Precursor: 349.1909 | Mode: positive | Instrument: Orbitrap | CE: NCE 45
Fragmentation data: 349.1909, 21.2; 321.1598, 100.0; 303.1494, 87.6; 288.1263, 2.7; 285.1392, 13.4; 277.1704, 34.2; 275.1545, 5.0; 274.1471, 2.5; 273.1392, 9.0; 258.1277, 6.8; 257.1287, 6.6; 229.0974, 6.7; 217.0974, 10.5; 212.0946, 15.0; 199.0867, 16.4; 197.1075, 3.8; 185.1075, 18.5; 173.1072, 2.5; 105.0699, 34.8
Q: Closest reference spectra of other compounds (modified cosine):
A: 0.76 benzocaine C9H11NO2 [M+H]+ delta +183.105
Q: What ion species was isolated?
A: [M+H]+
Q: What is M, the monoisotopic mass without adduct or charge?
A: 348.1838
Q: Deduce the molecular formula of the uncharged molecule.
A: C22H24N2O2
Q: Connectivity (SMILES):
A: CCOC(=O)c1cnc2c(C)cc(C)cc2c1NCCc1ccccc1
Q: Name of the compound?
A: ethyl 6,8-dimethyl-4-[(2-phenylethyl)amino]quinoline-3-carboxylate
